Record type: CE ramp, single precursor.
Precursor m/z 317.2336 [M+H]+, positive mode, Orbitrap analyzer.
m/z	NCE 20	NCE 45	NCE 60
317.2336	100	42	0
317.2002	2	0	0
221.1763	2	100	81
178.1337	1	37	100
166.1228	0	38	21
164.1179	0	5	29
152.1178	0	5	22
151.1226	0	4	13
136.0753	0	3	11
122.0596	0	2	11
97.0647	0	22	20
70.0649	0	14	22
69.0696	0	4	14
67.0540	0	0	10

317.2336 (C18H29N4O+) is most intense at low collision energy but is overtaken by 178.1337 (C10H16N3+) at high collision energy.
Q: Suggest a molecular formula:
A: C18H28N4O
Q: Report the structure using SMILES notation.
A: n1c(N2CCN(C(=O)C3CC3(C)C)CC2)cc(C)nc1C(C)C
